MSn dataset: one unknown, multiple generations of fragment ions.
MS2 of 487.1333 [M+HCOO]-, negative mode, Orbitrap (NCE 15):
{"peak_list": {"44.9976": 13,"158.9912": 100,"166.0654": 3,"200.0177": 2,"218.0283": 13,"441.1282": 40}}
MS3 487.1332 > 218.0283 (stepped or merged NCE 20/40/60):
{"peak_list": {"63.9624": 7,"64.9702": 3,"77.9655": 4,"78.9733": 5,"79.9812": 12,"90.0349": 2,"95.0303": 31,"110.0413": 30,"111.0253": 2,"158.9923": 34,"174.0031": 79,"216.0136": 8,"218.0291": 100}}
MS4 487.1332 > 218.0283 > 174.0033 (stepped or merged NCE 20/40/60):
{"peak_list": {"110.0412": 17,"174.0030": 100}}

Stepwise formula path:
C24H24FN2O6S- -(C13H16FNO4)-> C11H8NO2S- -(C2H4O)-> C9H4NOS-
Molecular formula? C23H23FN2O4S
2D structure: c1(S(=O)(=O)N(CCO)CC(O)Cn2c3ccccc3c3ccccc32)ccc(F)cc1
